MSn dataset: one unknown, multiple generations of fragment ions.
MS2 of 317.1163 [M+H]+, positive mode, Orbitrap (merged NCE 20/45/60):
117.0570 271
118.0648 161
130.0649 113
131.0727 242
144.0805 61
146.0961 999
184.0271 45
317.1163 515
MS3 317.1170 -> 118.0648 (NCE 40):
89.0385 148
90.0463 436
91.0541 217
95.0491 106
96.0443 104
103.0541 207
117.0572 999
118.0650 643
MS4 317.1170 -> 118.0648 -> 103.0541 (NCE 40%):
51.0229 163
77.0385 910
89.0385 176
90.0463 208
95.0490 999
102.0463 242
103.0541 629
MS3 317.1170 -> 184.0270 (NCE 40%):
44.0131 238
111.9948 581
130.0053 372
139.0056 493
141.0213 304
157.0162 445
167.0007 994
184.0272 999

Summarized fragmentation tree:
C16H18ClN4O+ -(C8H10ClN3O)-> C8H8N+ -(HN)-> C8H7+
C16H18ClN4O+ -(C9H11N)-> C7H7ClN3O+
{"formula": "C16H17ClN4O", "smiles": "NC(=O)c1cnc(N2CCC(c3ccccn3)CC2)c(Cl)c1"}
